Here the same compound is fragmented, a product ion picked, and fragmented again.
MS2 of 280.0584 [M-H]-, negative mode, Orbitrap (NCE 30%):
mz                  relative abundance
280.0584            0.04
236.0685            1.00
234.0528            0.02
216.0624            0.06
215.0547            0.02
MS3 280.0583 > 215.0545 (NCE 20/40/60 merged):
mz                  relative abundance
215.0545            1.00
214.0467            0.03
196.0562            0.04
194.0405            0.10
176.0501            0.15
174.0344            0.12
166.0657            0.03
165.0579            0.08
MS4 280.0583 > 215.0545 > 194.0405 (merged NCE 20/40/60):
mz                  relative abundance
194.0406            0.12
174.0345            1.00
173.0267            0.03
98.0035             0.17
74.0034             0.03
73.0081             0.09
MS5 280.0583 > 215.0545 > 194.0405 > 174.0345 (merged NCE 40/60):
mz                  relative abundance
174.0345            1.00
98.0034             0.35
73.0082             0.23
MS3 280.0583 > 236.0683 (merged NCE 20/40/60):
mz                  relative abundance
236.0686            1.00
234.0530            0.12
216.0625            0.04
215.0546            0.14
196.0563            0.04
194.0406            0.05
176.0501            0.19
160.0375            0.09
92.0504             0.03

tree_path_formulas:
C14H9F3NO2- -(CH2FO2)-> C13H7F2N- -(FH2)-> C13H5FN- -(FH)-> C13H4N-
C14H9F3NO2- -(CO2)-> C13H9F3N-
1. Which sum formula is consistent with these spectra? C14H10F3NO2
2. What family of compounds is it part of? Benzene and substituted derivatives / Benzoic acids and derivatives
3. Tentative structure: O=C(O)c1ccccc1Nc1cccc(C(F)(F)F)c1
4. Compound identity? flufenamic acid
